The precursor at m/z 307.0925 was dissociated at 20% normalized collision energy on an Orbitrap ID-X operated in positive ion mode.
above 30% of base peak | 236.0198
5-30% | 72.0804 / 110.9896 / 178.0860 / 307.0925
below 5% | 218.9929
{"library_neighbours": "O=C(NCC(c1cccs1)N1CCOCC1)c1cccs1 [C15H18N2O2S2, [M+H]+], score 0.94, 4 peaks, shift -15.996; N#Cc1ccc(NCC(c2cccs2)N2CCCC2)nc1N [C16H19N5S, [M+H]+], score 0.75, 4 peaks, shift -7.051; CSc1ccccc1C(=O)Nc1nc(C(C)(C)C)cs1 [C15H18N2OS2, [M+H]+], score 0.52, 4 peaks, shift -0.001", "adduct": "[M+H]+", "candidate_formulas": "C15H18N2OS2 (-2.7 ppm), C7H11F5N6O2 (-3.7 ppm), C9H14F4N2O5 (+4.4 ppm), C15H15FN2O2S (+4.6 ppm); 31 CHNOPSFCl formulas within 5 ppm", "formula": "C15H18N2OS2", "fragments": "236.0198 C11H10NOS2+; 218.9929 C11H7OS2+; 110.9896 C5H3OS+; 72.0804 C4H10N+", "groups": "amide; tertiary amine; pyrrolidine; thiophene", "smiles": "O=C(NCC(c1ccsc1)N1CCCC1)c1cccs1"}
